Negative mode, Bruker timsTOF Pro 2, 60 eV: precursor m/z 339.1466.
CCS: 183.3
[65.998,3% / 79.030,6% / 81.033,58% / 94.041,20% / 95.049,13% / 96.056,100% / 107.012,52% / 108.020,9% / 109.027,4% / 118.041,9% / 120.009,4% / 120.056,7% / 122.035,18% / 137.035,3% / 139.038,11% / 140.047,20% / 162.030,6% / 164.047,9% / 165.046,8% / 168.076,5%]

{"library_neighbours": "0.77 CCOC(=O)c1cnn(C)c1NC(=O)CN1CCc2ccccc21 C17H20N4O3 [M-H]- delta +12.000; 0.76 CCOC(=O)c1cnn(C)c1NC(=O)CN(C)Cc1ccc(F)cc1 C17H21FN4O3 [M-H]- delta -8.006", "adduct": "[M-H]-", "neutral_mass": "340.1535", "candidate_formulas": "C18H20N4O3 (+1.0 ppm), C18H20F4N2 (-7.0 ppm), C14H16N10O (+8.9 ppm); 51 CHNOPSFCl formulas within 10 ppm", "formula": "C18H20N4O3", "fragments": "164.047 C7H6N3O2-, 140.047 C5H6N3O2-, 122.035 C5H4N3O-, 120.056 C6H6N3-, 118.041 C6H4N3-, 108.020 C4H2N3O-, 96.056 C4H6N3-, 94.041 C4H4N3-", "groups": "ester, amide, aniline nitrogen, benzene ring, pyrazole, alkyne", "smiles": "C#Cc1cccc(N(C)CC(=O)Nc2c(C(=O)OCC)cnn2C)c1", "name": "ethyl 5-{2-[(3-ethynylphenyl)(methyl)amino]acetamido}-1-methyl-1H-pyrazole-4-carboxylate"}
